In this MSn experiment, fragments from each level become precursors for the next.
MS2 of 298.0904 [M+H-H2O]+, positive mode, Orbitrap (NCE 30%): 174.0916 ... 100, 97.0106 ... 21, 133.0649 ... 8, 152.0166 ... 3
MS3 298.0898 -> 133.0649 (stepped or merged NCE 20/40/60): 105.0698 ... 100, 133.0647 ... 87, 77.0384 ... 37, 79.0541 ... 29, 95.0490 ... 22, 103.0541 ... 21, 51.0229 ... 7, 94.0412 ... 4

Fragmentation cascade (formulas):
C17H16NO2S+ -(C8H7NOS)-> C9H9O+
Q: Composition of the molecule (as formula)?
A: C17H17NO3S
Q: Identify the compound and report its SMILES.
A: CC(O)(CNC(=O)Cc1ccsc1)c1cc2ccccc2o1
